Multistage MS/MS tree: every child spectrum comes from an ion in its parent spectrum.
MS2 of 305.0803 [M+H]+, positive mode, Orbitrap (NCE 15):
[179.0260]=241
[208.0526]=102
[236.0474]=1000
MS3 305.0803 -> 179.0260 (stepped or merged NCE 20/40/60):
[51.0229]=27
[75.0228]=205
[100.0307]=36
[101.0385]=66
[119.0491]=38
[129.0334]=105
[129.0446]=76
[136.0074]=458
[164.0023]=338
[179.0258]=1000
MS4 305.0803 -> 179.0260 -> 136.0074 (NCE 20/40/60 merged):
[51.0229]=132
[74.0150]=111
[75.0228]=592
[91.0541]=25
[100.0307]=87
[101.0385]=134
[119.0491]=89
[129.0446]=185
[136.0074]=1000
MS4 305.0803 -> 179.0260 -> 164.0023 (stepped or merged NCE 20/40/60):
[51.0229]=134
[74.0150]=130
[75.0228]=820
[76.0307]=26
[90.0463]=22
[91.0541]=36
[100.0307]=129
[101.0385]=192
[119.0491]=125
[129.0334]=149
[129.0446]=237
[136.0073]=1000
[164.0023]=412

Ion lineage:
C14H14ClN4O2+ -(C4H6N4O)-> C10H8ClO+ -(C2H3O)-> C8H5Cl+
C14H14ClN4O2+ -(C4H6N4O)-> C10H8ClO+ -(CH3)-> C9H5ClO+
Formula: C14H13ClN4O2
Smiles: O(C)c1ccc(-c2ccc(CNn3cnnc3)o2)cc1Cl
Name: N-[[5-(3-chloro-4-methoxyphenyl)furan-2-yl]methyl]-1,2,4-triazol-4-amine
